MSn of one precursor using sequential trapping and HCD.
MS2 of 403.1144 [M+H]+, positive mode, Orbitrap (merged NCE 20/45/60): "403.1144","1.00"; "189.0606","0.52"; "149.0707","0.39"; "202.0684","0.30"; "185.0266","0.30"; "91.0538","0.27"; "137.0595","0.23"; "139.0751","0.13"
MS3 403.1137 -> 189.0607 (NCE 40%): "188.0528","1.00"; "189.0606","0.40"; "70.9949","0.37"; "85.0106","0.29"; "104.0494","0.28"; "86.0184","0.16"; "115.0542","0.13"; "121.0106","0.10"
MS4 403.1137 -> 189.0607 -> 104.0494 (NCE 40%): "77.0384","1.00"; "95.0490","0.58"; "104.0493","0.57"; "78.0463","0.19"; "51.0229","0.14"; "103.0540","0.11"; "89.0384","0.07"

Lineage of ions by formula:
C20H23N2O3S2+ -(C9H12NO3S)-> C11H11NS+
Elemental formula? C20H22N2O3S2
Translate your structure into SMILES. COc1ccc(S(=O)(=O)NCCc2sc(-c3ccccc3)nc2C)cc1C
